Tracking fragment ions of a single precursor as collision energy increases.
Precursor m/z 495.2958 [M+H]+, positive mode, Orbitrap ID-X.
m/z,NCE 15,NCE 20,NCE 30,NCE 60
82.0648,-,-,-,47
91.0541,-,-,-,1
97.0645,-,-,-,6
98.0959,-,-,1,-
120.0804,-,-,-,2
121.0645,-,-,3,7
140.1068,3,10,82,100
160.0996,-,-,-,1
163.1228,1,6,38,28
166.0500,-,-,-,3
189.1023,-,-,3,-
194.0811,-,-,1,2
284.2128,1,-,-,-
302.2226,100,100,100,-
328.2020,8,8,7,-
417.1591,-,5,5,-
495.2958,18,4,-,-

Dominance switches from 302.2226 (C18H28N3O+) to 140.1068 (C8H14NO+) across the collision energy range.
fragments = 302.2226 C18H28N3O+, 163.1228 C10H15N2+, 140.1068 C8H14NO+, 82.0648 C5H8N+
formula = C28H38N4O4
smiles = CCOC(=O)c1c(C)[nH]c(C(=O)N2CCC(C(C)C(=O)N3CCN(c4ccccc4)CC3)CC2)c1C
